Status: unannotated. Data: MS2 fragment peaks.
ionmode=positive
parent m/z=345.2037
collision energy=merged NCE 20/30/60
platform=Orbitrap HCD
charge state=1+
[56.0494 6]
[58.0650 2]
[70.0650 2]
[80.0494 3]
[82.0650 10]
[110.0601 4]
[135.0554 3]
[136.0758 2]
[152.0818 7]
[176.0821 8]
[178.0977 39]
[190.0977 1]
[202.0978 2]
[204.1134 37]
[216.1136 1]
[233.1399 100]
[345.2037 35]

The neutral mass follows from [M+H]+ as 345.2037 - 1.0073 = 344.1964 Da.
formula_candidates=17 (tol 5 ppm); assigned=C17H24N6O2; error=+1.0 ppm; rdbe=9
Explained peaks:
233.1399 C12H17N4O+, loss of C5H8N2O
204.1134 C11H14N3O+, loss of C6H11N3O
178.0977 C9H12N3O+, loss of C8H13N3O
176.0821 C9H10N3O+, loss of C8H15N3O
152.0818 C7H10N3O+, loss of C10H15N3O
110.0601 C6H8NO+, loss of C11H17N5O
82.0650 C5H8N+, loss of C12H17N5O2
80.0494 C5H6N+, loss of C12H19N5O2
56.0494 C3H6N+, loss of C14H19N5O2
Match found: C17H24N6O2 / CC(C)c1noc(CN2CCN(c3nc(C4CC4)cc(=O)[nH]3)CC2)n1
